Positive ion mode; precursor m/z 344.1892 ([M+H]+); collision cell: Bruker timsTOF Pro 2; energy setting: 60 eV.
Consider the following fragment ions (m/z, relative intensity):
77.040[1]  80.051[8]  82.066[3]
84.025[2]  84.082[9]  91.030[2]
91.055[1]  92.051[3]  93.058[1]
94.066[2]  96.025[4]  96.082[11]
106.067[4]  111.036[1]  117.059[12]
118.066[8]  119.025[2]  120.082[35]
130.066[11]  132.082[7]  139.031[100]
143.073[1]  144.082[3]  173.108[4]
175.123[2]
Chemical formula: C18H22FN5O
Structure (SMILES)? CN(CC1CCN(C)C1c1cccnc1)C(=O)Nc1ccncc1F
